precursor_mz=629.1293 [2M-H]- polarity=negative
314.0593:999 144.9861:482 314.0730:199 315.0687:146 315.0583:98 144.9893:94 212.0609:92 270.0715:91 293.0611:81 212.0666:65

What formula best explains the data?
C14H15ClFNO4
Which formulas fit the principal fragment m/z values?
144.9861 C6H3ClFO-
Connectivity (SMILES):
O=C(O)C1CCCN(C(=O)COc2ccc(F)c(Cl)c2)C1
Name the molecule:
1-[2-(3-chloro-4-fluorophenoxy)acetyl]piperidine-3-carboxylic acid
MS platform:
Bruker timsTOF Pro 2
Collision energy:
40 eV
Collision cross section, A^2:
234.9
